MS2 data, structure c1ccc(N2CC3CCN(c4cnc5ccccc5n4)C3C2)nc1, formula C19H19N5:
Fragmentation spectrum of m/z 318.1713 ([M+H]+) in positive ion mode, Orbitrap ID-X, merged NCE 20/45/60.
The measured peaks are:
peak_mz: 67.0542,79.0542,95.0604,96.0444,107.0604,119.0604,129.0449,131.0604,145.0761,146.0713,147.0554,158.0713,170.0715,171.0918,173.1075,183.0921,196.0871,209.0951,224.1185,318.1709
INTENSITY: 7,7,3,3,14,3,3,4,5,6,4,4,2,3,21,4,3,2,46,100
assignment: C5H7+,C6H7+,C5H7N2+,-,C6H7N2+,C7H7N2+,C8H5N2+,C8H7N2+,C9H9N2+,C8H8N3+,-,C9H8N3+,C10H8N3+,C11H11N2+,C11H13N2+,C12H11N2+,C12H10N3+,C13H11N3+,C14H14N3+,C19H20N5+
